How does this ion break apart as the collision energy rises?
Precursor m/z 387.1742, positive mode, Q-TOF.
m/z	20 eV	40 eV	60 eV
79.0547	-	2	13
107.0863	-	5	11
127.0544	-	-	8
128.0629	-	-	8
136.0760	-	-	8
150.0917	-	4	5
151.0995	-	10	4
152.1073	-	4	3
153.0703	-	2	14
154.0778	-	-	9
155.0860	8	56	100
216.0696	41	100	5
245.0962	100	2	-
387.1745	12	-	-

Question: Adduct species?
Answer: [M+H]+
Question: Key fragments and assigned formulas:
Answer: 216.0696 C9H14NO3S+, 155.0860 C12H11+, 153.0703 C12H9+, 107.0863 C8H11+, 79.0547 C6H7+
Question: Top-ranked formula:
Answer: C21H26N2O3S
Question: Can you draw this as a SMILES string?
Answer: Cc1ccc(CNC(=O)N2CCCC3(CCS(=O)(=O)C3)C2)c2ccccc12
